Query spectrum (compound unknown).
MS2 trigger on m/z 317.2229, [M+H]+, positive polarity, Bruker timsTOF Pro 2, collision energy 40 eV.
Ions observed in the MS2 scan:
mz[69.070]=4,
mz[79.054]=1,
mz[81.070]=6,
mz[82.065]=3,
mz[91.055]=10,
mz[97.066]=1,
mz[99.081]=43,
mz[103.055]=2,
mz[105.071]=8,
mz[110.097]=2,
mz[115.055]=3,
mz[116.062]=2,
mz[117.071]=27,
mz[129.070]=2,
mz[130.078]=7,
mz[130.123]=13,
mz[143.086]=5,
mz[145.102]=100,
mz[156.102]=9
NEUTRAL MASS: 316.2151
PRECURSOR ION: C19H29N2O2+
FRAGMENTS: 145.102 C11H13+, 130.123 C7H16NO+, 117.071 C9H9+, 99.081 C6H11O+, 91.055 C7H7+
DIAGNOSTIC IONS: 91.055 = benzyl/tropylium
FORMULA: C19H28N2O2
RDBE: 7
GROUPS: urea; benzene ring
SMILES: CN(CC1CCOCC1)C(=O)NC1CCCCc2ccccc21
